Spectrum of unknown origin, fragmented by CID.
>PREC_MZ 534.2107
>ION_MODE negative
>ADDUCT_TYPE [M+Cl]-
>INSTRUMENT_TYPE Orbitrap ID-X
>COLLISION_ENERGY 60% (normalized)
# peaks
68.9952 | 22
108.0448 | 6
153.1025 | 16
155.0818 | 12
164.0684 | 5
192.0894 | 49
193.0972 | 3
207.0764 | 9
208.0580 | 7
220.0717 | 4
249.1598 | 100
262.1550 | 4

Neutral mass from [M+Cl]-: 534.2107 - 34.9694 = 499.2413 Da.
Of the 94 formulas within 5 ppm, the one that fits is C23H32F3N5O4 (+1.3 ppm, RDBE 9).
Fragment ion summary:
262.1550 C14H20N3O2-, loss of C9H12ClF3N2O2
249.1598 C14H21N2O2-, loss of C9H11ClF3N3O2
108.0448 C6H6NO-, loss of C17H26ClF3N4O3
68.9952 CF3-, loss of C22H32ClN5O4
Interpreted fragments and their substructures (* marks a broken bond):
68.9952 *C(F)(F)F
Assigned: Nirmatrelvir / C23H32F3N5O4 / CC(C)(C)C(NC(=O)C(F)(F)F)C(=O)N1CC2C(C1C(=O)NC(C#N)CC1CCNC1=O)C2(C)C
